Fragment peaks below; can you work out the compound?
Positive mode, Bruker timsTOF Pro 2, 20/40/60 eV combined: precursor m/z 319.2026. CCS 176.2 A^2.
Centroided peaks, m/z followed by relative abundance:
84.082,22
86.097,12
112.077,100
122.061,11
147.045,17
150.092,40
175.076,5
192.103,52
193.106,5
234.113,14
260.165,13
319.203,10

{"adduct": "[M+H]+", "neutral_mass": "318.1943", "precursor_ion": "C18H27N2O3+", "formula": "C18H26N2O3", "smiles": "c1cccc(OCC)c1C(CC(=O)N1CCCCC1)NC(C)=O", "name": "N-[1-(2-ethoxyphenyl)-3-oxo-3-(piperidin-1-yl)propyl]acetamide"}
